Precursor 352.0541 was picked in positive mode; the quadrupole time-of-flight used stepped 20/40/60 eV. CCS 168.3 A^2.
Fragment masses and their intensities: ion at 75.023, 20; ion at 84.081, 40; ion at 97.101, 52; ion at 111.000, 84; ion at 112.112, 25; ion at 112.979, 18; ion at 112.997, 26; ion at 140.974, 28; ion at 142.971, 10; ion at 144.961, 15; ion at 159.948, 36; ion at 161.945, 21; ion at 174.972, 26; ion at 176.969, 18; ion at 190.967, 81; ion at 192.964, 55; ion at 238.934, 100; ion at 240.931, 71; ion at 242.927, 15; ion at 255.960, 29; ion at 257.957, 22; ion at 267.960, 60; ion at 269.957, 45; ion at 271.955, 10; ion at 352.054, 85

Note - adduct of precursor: [M+H]+. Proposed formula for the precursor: C14H20Cl2NO3S+. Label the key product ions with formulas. 267.960 C8H8Cl2NO3S+, 238.934 C7H5Cl2O3S+, 111.000 C6H4Cl+, 97.101 C7H13+, 84.081 C5H10N+. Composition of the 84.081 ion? C5H10N+. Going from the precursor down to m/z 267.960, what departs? C6H12. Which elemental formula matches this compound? C14H19Cl2NO3S. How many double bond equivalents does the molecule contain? 5. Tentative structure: CCC1CCCCN1S(=O)(=O)c1ccc(Cl)c(Cl)c1OC.
